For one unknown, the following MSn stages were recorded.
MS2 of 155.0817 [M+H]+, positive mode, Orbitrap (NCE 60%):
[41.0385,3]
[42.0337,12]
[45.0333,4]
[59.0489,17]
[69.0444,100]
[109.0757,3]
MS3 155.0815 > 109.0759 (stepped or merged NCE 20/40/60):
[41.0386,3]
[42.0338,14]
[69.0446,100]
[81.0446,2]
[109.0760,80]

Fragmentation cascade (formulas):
C7H11N2O2+ -(CH2O2)-> C6H9N2+
- What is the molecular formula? C7H10N2O2
- Connectivity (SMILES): CC(C)(C(=O)O)n1cccn1
